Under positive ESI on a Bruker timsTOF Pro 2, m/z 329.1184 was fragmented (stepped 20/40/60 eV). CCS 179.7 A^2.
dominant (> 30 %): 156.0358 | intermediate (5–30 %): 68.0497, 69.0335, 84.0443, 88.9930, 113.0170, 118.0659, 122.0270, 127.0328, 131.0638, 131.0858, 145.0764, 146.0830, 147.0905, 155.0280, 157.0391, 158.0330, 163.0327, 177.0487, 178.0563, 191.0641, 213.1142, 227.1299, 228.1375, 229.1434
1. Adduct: [M+H]+
2. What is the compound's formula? C15H16N6OS
3. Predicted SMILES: Cc1ccc(C)c(-n2nnnc2SCc2nnc(C3CC3)o2)c1
